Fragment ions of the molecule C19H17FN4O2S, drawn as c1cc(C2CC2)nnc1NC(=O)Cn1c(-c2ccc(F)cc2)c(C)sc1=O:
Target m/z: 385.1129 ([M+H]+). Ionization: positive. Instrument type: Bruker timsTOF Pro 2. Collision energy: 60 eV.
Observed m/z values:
big peaks (>30%): [152.0095,167.0329,194.0440]
mid-size peaks (5-30%): [123.0608,133.0452,134.0527,136.0873,147.0263,165.0176,166.0250,196.0406]
small peaks (<5%): [92.0497,103.0541,109.0448,119.0607,121.0453,162.0713]
Ion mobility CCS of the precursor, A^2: 193.4
